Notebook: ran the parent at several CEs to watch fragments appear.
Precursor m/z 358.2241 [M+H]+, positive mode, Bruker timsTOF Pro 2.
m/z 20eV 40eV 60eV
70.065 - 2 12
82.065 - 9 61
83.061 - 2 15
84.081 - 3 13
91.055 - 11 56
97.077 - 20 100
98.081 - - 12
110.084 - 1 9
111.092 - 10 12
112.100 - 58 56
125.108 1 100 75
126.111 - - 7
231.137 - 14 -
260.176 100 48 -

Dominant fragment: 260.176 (C15H22N3O+) at low energy, 97.077 (C5H9N2+) at high energy.
{"fragments": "260.176 C15H22N3O+; 125.108 C7H13N2+; 112.100 C6H12N2+; 111.092 C6H11N2+; 97.077 C5H9N2+; 91.055 C7H7+; 84.081 C5H10N+; 83.061 C4H7N2+", "formula": "C19H27N5O2", "name": "N-benzyl-2-{4-[1-(3-ethyl-1,2,4-oxadiazol-5-yl)ethyl]piperazin-1-yl}acetamide", "smiles": "CCc1noc(C(C)N2CCN(CC(=O)NCc3ccccc3)CC2)n1"}
